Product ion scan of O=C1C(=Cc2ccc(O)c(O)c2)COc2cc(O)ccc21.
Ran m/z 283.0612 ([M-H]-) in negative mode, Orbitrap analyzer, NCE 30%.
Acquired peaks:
283.0602 222
239.0705 31
174.0313 23
173.0235 44
161.0235 109
153.0185 422
147.0443 999
135.0080 503
109.0288 39
91.0183 74
